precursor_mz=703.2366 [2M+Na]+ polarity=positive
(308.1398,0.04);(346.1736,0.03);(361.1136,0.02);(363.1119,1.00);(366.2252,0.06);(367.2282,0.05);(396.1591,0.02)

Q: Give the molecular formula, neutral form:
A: C19H17FN2O3
Q: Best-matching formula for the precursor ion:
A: C38H34F2N4NaO6+
Q: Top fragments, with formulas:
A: 363.1119 C19H17FN2NaO3+
Q: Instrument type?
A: Bruker timsTOF Pro 2
Q: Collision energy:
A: 20 eV
Q: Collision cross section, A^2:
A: 260.3
